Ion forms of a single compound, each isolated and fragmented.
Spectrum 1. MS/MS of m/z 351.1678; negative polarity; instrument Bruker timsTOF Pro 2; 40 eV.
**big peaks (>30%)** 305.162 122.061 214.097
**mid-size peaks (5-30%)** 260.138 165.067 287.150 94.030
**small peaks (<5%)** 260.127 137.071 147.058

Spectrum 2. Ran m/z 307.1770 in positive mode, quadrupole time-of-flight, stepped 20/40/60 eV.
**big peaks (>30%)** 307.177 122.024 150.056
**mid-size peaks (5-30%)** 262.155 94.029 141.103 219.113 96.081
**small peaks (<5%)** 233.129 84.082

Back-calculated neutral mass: 306.1696 from 351.1678 as [M+HCOO]-; 306.1697 from 307.1770 as [M+H]+.
Q: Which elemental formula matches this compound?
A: C15H22N4O3
Q: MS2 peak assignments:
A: from the [M+H]+ precursor, 262.155 C14H20N3O2+; 150.056 C8H8NO2+; 141.103 C7H13N2O+; 122.024 C6H4NO2+; 94.029 C5H4NO+
Q: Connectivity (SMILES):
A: CCOc1ccc(C(=O)NC2CCN(CC(N)=O)CC2)cn1
